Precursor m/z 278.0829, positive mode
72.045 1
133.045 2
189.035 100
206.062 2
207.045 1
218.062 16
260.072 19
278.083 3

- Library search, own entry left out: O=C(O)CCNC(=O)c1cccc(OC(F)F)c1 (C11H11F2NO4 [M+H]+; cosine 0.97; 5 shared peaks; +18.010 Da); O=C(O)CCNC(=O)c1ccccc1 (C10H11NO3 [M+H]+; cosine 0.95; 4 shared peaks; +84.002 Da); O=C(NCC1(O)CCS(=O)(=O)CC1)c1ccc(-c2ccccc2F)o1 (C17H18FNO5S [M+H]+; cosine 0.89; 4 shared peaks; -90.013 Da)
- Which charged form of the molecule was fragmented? [M+H]+
- Monoisotopic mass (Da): 277.0750
- Based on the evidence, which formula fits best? C14H12FNO4
- What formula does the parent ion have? C14H13FNO4+
- Fragment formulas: 260.072 C14H11FNO3+, 218.062 C12H9FNO2+, 189.035 C11H6FO2+
- Report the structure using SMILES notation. O=C(O)CCNC(=O)c1ccc(-c2ccc(F)cc2)o1
- Instrument: Bruker timsTOF Pro 2
- Energy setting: 20 eV
- CCS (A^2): 162.8
